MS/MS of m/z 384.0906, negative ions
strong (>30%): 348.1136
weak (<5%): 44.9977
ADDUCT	[M+Cl]-
FORMULA	C15H19N5O3S
FRAGMENTS	348.1136 C15H18N5O3S-
GROUPS	lactam; sulfonamide; benzene ring
SMILES	Cc1ccc(S(=O)(=O)NCc2nnc3n2CCN(C)C3=O)c(C)c1
INSTRUMENT	Orbitrap ID-X
COLLISION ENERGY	20% (normalized)
